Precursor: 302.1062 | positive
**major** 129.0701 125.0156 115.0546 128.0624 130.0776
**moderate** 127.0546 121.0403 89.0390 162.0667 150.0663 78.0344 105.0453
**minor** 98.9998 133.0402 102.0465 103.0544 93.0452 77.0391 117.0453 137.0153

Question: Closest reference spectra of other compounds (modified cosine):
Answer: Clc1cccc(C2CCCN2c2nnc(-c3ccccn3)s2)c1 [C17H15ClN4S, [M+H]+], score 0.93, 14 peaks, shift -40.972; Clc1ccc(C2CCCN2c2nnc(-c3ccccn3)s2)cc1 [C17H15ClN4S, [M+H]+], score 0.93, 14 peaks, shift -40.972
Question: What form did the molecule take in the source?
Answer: [M+H]+
Question: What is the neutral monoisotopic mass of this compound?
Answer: 301.0982
Question: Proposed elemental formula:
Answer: C16H16ClN3O
Question: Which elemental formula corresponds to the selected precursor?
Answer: C16H17ClN3O+
Question: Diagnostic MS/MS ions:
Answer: 125.0156 = chlorobenzyl
Question: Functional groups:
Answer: amide, benzene ring, pyridine, pyrrolidine, aryl chloride
Question: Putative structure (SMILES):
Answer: NC(=O)c1ccnc(N2CCCC2c2ccc(Cl)cc2)c1
Question: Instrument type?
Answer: Bruker timsTOF Pro 2
Question: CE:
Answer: 60 eV
Question: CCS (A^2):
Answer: 172.2
